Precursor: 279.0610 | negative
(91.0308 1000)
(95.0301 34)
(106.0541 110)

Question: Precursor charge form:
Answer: [M-H]-
Question: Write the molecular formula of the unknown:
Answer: C13H13FN2O2S
Question: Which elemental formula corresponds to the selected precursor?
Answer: C13H12FN2O2S-
Question: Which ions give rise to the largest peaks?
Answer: 106.0541 C6H6N2-; 95.0301 C6H4F-
Question: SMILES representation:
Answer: Cc1cccc(NS(=O)(=O)Cc2cccc(F)c2)n1
Question: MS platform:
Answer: Bruker timsTOF Pro 2
Question: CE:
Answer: 40 eV
Question: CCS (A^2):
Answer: 160.6
